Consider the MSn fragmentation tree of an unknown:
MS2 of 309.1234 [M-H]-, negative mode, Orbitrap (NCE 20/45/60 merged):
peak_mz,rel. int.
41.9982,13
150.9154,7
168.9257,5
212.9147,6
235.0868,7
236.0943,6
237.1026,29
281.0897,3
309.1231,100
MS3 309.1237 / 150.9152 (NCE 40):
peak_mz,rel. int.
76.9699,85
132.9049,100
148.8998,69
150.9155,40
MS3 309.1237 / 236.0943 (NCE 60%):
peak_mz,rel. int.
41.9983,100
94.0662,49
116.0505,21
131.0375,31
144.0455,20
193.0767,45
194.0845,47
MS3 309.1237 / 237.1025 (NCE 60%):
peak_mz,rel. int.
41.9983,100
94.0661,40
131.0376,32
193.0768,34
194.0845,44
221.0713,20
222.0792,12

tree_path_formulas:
C18H17N2O3-, minus C3H5O2 gives C15H12N2O-
C18H17N2O3-, minus C3H4O2 gives C15H13N2O-
- Neutral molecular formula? C18H18N2O3
- Give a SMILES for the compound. CCOC(=O)c1c(C)[nH]c(C=C2C(=O)Nc3ccccc32)c1C
- Any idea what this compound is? VEGF Receptor 2 Kinase Inhibitor I
